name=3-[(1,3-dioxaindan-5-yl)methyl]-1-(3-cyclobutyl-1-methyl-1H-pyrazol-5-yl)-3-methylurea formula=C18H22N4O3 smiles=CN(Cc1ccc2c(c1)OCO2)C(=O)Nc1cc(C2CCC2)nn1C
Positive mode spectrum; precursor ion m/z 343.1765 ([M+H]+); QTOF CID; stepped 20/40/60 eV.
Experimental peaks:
178.0984/100 = C9H12N3O+,150.0671/94 = C7H8N3O+,135.0448/46 = C8H7O2+,343.1773/29 = C18H23N4O3+,166.0871/7 = C9H12NO2+,77.0386/4 = C6H5+,83.0241/2 = C3H3N2O+,124.0514/2 = C5H6N3O+
CCS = 186.0
